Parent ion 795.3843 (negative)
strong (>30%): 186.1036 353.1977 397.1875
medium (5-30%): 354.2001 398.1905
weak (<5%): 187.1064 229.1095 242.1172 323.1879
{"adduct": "[2M-H]-", "formula": "C21H26N4O4", "fragments": "397.1875 C21H25N4O4-, 353.1977 C20H25N4O2-, 186.1036 C11H12N3-", "groups": "carboxylic acid, amide, pyridine, pyrrolidine, pyrazole", "smiles": "Cc1nn(C)c2nc(C3CC3)cc(C(=O)N3CC(C(=O)O)C(C4CCOC4)C3)c12", "instrument": "Bruker timsTOF Pro 2", "collision_energy": "60 eV", "ccs": "278.1"}
